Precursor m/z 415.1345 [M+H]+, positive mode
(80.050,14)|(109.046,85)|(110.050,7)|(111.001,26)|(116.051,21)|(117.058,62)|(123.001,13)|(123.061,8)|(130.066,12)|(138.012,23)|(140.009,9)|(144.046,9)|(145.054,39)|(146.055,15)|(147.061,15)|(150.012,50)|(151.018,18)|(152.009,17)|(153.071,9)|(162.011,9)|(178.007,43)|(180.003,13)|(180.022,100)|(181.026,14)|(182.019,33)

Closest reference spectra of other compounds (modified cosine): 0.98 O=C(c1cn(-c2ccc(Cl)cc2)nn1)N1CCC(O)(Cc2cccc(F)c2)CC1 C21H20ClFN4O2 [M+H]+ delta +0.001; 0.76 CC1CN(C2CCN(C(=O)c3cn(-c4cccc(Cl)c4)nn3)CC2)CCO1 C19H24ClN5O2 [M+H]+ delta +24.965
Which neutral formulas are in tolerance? C10H25ClF2N6O5S (+2.1 ppm), C18H23FN2O6S (+2.7 ppm), C21H20ClFN4O2 (+3.2 ppm), C20H21F3O6 (-4.3 ppm), C19H14N10O2 (-7.0 ppm); 210 CHNOPSFCl formulas within 10 ppm
Molecular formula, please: C21H20ClFN4O2
Main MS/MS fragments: 153.071 C9H10FO+; 147.061 C10H8F+; 123.061 C8H8F+; 109.046 C7H6F+
Substructure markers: 109.046 = fluorobenzyl
Key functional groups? amide, alcohol, benzene ring, piperidine, aryl fluoride, aryl chloride
Top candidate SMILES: O=C(c1cn(-c2ccc(Cl)cc2)nn1)N1CCC(O)(Cc2ccc(F)cc2)CC1
Which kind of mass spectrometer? Bruker timsTOF Pro 2
CE: 60 eV
Collision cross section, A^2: 204.9
